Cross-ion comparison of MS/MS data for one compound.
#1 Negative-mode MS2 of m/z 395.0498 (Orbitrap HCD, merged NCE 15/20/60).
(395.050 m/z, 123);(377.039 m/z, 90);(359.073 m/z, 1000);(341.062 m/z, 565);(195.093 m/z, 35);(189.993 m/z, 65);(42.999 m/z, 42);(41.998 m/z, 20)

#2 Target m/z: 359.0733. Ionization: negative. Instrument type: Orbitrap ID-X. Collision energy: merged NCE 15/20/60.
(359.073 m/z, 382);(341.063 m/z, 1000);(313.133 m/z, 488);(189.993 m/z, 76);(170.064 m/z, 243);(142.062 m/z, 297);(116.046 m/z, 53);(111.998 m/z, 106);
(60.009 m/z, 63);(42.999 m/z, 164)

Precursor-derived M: 360.0804 from 395.0498 as [M+Cl]-, 360.0806 from 359.0733 as [M-H]-.
{"formula": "C14H19BCl2N2O4", "fragments": "from the [M+Cl]- precursor, 359.073 C14H18BCl2N2O4-, 341.062 C14H16BCl2N2O3-, 42.999 BO2-", "class": "Benzenoids > Benzene and substituted derivatives > Benzoic acids and derivatives", "name": "Ixazomib", "smiles": "CC(C)CC(NC(=O)CNC(=O)c1cc(Cl)ccc1Cl)B(O)O"}
